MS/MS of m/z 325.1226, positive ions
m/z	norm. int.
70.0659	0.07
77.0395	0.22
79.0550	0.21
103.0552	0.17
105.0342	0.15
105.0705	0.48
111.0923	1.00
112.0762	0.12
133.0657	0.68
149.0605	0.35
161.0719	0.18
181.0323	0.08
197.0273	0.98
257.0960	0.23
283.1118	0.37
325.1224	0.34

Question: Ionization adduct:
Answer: [M+H]+
Question: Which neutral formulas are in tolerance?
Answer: C15H18ClFN4O (0.0 ppm), C10H15F3N6O3 (-1.4 ppm), C15H20N2O4S (+2.9 ppm), C11H19F2N4O3P (-3.0 ppm), C10H20F4N2O3S (+6.9 ppm); 61 CHNOPSFCl formulas within 10 ppm
Question: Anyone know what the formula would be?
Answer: C15H20N2O4S
Question: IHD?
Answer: 7
Question: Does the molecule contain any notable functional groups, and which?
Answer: lactam; sulfonamide; benzene ring
Question: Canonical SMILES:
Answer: CC1CC(=O)NCCN1S(=O)(=O)c1ccc2c(c1)CCCO2
Question: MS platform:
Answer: Bruker timsTOF Pro 2
Question: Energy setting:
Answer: 20/40/60 eV combined
